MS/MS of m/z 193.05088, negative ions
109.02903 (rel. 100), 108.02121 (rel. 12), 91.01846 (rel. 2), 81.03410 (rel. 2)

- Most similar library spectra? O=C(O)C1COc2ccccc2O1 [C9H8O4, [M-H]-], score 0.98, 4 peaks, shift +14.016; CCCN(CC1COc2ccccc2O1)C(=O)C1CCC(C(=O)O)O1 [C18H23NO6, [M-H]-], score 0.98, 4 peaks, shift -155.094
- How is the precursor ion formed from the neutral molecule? [M-H]-
- Which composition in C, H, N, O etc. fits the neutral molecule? C10H10O4
- Which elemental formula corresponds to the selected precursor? C10H9O4-
- Enter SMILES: c12ccccc1OC(C)(C(=O)O)CO2
- Which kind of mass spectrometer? Orbitrap ID-X
- CE: NCE 60
